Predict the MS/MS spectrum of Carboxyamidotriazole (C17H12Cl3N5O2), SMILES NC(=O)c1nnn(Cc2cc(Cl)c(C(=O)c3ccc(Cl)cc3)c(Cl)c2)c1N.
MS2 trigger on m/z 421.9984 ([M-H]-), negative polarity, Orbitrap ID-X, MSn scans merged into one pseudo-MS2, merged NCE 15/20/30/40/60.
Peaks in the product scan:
110.0357 (999, C4H4N3O-), 421.9968 (191, C17H11Cl3N5O2-), 40.0191 (182), 41.9982 (176, CNO-), 65.9983 (167), 68.0140 (109), 315.0092 (98), 83.0248 (98), 350.9852 (87), 67.0300 (57), 279.0320 (55), 378.9908 (51, C16H10Cl3N4O-), 68.0253 (48, C2H2N3-), 44.9980 (40), 41.0143 (37), 314.0004 (37)
